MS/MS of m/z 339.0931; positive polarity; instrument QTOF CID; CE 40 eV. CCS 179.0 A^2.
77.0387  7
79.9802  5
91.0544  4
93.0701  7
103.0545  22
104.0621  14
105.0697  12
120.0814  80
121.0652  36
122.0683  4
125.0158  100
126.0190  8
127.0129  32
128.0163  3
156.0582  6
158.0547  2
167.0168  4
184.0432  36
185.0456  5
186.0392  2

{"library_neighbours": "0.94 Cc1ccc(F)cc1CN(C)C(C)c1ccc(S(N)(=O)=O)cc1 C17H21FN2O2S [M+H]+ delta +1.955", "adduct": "[M+H]+", "formula": "C16H19ClN2O2S", "precursor_ion": "C16H20ClN2O2S+", "smiles": "c1(S(N)(=O)=O)ccc(C(C)N(C)Cc2ccccc2Cl)cc1"}
